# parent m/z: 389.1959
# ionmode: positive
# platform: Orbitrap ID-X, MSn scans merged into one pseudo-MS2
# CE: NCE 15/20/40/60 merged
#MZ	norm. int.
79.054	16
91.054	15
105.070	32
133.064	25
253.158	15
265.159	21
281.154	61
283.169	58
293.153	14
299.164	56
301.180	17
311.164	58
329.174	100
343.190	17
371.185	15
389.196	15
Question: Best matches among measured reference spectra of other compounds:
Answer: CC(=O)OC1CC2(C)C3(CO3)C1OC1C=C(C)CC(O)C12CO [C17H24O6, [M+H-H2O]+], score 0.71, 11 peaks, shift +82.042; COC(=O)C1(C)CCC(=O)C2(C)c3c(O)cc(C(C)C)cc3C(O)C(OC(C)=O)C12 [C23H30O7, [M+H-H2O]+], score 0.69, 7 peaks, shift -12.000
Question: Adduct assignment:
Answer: [M+H-H2O]+
Question: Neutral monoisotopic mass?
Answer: 406.1992
Question: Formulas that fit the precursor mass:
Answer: C22H30O7 (+0.1 ppm), C18H34F4OS2 (+1.2 ppm), C19H30F3N2O2P (-1.3 ppm), C21H25F3N4O (+2.8 ppm), C15H27F5N4O3 (-2.8 ppm); 51 CHNOPSFCl formulas within 5 ppm
Question: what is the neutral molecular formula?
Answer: C22H30O7
Question: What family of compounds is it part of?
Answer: Lipids and lipid-like molecules > Prenol lipids
Question: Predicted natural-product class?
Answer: Terpenoids / Diterpenoids
Question: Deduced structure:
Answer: C=C1C(=O)C23C(O)C1CCC2C12COC3(O)C(O)C1C(C)(C)CCC2OC(C)=O
Question: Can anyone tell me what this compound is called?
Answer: Lasiokaurin
Question: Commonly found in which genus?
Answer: Isodon
